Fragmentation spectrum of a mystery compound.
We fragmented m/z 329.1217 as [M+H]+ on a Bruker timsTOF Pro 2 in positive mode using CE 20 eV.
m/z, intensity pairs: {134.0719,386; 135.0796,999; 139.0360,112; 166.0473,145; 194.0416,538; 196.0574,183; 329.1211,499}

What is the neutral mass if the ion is [M+H]+? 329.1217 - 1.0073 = 328.1144 Da.
Elemental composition C17H14F2N4O (+2.6 ppm, RDBE 12), picked from 59 formulas within 10 ppm.
Product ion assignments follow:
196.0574 C10H8F2NO+, loss of C7H7N3
194.0416 C10H6F2NO+, loss of C7H9N3
166.0473 C9H6F2N+, loss of C8H9N3O
Interpreted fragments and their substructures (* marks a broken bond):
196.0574 *Cc1coc(-c2ccc(F)c(F)c2)n1
194.0416 *Cc1coc(-c2ccc(F)c(F)c2)n1
The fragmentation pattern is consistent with Fc1ccc(-c2nc(CN3CCc4cncnc4C3)co2)cc1F, formula C17H14F2N4O.
